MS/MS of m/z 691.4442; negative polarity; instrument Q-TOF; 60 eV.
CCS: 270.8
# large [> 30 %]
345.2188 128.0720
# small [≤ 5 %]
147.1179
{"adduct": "[2M-H]-", "formula": "C20H30N2O3", "fragments": "345.2188 C20H29N2O3-, 147.1179 C11H15-, 128.0720 C6H10NO2-", "name": "1-(2-{[(4-tert-butylphenyl)methyl](methyl)amino}acetyl)piperidine-4-carboxylic acid", "smiles": "O=C(O)C1CCN(C(=O)CN(C)Cc2ccc(C(C)(C)C)cc2)CC1"}
